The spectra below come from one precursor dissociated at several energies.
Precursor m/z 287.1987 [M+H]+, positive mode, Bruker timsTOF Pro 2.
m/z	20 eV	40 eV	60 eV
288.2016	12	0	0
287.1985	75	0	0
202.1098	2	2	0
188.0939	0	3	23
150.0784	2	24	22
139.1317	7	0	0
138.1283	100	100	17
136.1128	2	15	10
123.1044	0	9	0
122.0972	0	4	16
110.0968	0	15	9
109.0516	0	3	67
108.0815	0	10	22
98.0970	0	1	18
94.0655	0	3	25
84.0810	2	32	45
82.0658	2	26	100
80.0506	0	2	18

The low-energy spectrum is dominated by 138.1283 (C9H16N+), the high-energy spectrum by 82.0658 (C5H8N+).
{"fragments": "188.0939 C9H10N5+, 150.0784 C6H8N5+, 138.1283 C9H16N+, 136.1128 C9H14N+, 122.0972 C8H12N+, 110.0968 C7H12N+, 108.0815 C7H10N+, 98.0970 C6H12N+", "formula": "C15H22N6", "smiles": "C=C(C)CN1CCC(Nc2cc(C)nc3ncnn23)CC1", "name": "N-{5-methyl-[1,2,4]triazolo[1,5-a]pyrimidin-7-yl}-1-(2-methylprop-2-en-1-yl)piperidin-4-amine"}
